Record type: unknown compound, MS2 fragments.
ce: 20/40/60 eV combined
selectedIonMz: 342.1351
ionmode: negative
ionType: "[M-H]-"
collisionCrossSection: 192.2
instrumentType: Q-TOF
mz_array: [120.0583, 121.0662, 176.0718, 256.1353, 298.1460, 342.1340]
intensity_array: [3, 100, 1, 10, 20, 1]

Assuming [M-H]-, what neutral mass results? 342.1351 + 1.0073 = 343.1424 Da.
Candidates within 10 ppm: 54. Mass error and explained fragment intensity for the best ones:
C12H21N7O3S -0.8 ppm, 100%
C19H21NO5 +1.2 ppm, 100%
C9H19F2N7O5 +2.3 ppm, 100%
Tied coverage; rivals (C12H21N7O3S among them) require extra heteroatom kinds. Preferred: C19H21NO5, +1.2 ppm, RDBE 10.
How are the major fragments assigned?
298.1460 C18H20NO3-, loss of carbon dioxide (CO2)
256.1353 C16H18NO2-, loss of C3H2O3
121.0662 C8H9O-, loss of C11H11NO4
These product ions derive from Cc1cccc(C)c1OC1CCN(C(=O)c2ccc(C(=O)O)o2)CC1, molecular formula C19H21NO5.
